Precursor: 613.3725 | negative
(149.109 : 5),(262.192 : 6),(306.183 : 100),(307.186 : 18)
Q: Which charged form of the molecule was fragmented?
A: [2M-H]-
Q: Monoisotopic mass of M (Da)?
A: 307.1896
Q: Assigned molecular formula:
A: C16H25N3O3
Q: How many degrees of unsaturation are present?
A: 6
Q: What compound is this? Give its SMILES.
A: O=C(O)C(NC(=O)c1cnn(C2CCCCC2)c1)C(C)(C)C
Q: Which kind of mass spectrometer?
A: Bruker timsTOF Pro 2
Q: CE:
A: 20/40/60 eV combined
Q: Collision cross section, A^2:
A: 246.4
